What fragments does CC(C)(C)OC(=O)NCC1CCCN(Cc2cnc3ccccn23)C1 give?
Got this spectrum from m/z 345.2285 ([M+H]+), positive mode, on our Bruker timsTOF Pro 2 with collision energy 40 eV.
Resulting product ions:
#m/e;Rel. Int. %;assignment
119.061;6.5;C7H7N2+
131.061;100.0;C8H7N2+
171.114;5.1;C8H15N2O2+
Ion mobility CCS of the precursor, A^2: 182.7
